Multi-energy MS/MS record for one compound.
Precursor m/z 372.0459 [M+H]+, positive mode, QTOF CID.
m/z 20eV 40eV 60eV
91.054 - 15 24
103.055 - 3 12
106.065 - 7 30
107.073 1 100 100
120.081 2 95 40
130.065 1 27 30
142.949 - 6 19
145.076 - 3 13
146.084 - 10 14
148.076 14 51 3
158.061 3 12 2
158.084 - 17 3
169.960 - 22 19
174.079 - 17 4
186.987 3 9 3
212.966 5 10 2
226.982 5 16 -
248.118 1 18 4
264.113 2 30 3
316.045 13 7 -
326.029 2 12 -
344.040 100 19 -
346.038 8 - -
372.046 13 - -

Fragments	212.966 C7H6BrN2O+, 174.079 C8H8N5+, 169.960 C6H5BrN+, 91.054 C7H7+
Formula	C16H14BrN5O
Smiles	Cc1cccc(-n2cc(C(=O)Nc3ccc(Br)c(C)n3)nn2)c1
Name	N-(5-bromo-6-methylpyridin-2-yl)-1-(3-methylphenyl)-1H-1,2,3-triazole-4-carboxamide
